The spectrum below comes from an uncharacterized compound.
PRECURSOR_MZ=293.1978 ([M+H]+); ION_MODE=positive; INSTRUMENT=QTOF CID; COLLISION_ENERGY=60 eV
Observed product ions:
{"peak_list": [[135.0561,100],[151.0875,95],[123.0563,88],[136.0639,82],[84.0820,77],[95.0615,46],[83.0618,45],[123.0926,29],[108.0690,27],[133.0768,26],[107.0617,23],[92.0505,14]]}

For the [M+H]+ case the neutral comes to 293.1978 - 1.0073 = 292.1905 Da.
10 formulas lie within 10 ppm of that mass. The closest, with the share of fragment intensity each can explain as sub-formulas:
C8H24N10S -0.3 ppm, 34%
C12H25FN4O3 -1.9 ppm, 22%
C15H24N4O2 +2.0 ppm, 100%
C10H25ClN8 +5.0 ppm, 75%
C8H21FN10O +7.3 ppm, 50%
The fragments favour C15H24N4O2 (+2.0 ppm; RDBE 6).
Product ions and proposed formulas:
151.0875 C8H11N2O+, loss of C7H14N2O
136.0639 C7H8N2O+, loss of C8H17N2O
135.0561 C7H7N2O+, loss of C8H18N2O
123.0563 C6H7N2O+, loss of C9H18N2O
95.0615 C5H7N2+, loss of C10H18N2O2
84.0820 C5H10N+, loss of C10H15N3O2; tetrahydropyridinium (piperidine type)
83.0618 C4H7N2+, loss of C11H18N2O2
Annotated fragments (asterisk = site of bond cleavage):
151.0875 *C(=O)c1c(C)n[nH]c1C(C)C
95.0615 *NC1CCCN(*)C1
84.0820 *C1CCCN(*)C1
83.0618 *c1[nH]nc(C)c1*
Structure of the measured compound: N-{1-[3-methyl-5-(propan-2-yl)-1H-pyrazole-4-carbonyl]piperidin-3-yl}acetamide, C15H24N4O2, CC(=O)NC1CCCN(C(=O)c2c(C)n[nH]c2C(C)C)C1.
